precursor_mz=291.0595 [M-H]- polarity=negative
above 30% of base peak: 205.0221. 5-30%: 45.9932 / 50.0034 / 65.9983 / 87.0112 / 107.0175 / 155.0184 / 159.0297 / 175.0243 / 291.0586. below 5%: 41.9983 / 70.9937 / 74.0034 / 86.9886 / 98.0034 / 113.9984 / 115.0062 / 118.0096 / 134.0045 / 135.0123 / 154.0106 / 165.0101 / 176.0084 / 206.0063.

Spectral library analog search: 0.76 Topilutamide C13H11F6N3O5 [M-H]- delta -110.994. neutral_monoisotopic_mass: 292.0671. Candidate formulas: C9H13F5N2OS (-0.3 ppm), C11H11F3N2O4 (-1.1 ppm), C10H9FN8S (+4.4 ppm), C14H13FN2O2S (-4.8 ppm), C11H14ClF5O (+4.9 ppm); 27 CHNOPSFCl formulas within 5 ppm. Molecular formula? C11H11F3N2O4. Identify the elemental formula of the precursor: C11H10F3N2O4-. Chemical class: Benzene and substituted derivatives / Trifluoromethylbenzenes. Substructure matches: amide, alcohol, nitro, benzene ring, trifluoromethyl. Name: Hydroxyflutamide. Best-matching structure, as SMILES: CC(C)(O)C(=O)Nc1ccc([N+](=O)[O-])c(C(F)(F)F)c1. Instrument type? Orbitrap ID-X, MSn scans merged into one pseudo-MS2. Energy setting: stepped or merged NCE 20/30/40/60.
